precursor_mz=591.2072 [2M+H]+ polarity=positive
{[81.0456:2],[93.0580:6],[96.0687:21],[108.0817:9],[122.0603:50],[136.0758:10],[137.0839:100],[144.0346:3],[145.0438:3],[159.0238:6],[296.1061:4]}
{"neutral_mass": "295.0991", "formula": "C13H17N3O3S", "precursor_ion": "C26H35N6O6S2+", "fragments": "136.0758 C8H10NO+, 122.0603 C7H8NO+, 108.0817 C7H10N+, 96.0687 C5H8N2+, 93.0580 C6H7N+", "groups": "methoxy; aniline nitrogen; sulfonamide; benzene ring; pyrazole", "smiles": "Cc1ccc(OC)c(NS(=O)(=O)c2cn(C)nc2C)c1", "name": "N-(2-methoxy-5-methylphenyl)-1,3-dimethyl-1H-pyrazole-4-sulfonamide", "instrument": "Bruker timsTOF Pro 2", "collision_energy": "60 eV", "ccs": "236.4"}
